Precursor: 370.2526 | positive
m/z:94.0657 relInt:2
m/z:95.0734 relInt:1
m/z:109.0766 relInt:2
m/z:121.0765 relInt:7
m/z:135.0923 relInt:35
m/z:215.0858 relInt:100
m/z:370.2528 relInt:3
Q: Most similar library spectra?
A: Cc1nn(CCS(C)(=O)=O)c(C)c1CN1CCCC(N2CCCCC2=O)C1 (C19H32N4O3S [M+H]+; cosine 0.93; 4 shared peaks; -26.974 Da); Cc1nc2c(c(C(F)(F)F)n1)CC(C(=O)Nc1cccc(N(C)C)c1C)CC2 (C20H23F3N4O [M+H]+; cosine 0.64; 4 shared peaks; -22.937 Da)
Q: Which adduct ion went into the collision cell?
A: [M+H]+
Q: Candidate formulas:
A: C19H35N3O2S (+0.9 ppm), C16H36FN3O3S (-2.2 ppm), C12H32FN9OS (+5.1 ppm), C15H31N9S (+8.2 ppm), C16H31N7O3 (-9.5 ppm); 27 CHNOPSFCl formulas within 10 ppm
Q: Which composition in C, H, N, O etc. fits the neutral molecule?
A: C19H35N3O2S
Q: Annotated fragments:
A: 135.0923 C8H11N2+; 121.0765 C7H9N2+
Q: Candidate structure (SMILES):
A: Cc1nn(CCS(C)(=O)=O)c(C)c1CN1CCCC(C(C)(C)C)CC1
Q: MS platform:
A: Bruker timsTOF Pro 2
Q: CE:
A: 20/40/60 eV combined
Q: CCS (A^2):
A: 187.5
